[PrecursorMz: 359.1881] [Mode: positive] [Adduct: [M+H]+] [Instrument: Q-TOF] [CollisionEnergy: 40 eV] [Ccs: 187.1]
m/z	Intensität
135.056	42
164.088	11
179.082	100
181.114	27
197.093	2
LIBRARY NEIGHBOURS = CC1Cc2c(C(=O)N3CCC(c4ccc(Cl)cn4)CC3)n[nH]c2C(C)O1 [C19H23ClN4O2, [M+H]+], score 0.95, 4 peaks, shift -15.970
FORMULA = C19H23FN4O2
FRAGMENTS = 181.114 C10H14FN2+; 179.082 C9H11N2O2+; 164.088 C10H11FN+
GROUPS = amide; pyridine; piperidine; pyrazole; aryl fluoride
SMILES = CC1Cc2c(C(=O)N3CCC(c4ccc(F)cn4)CC3)n[nH]c2C(C)O1
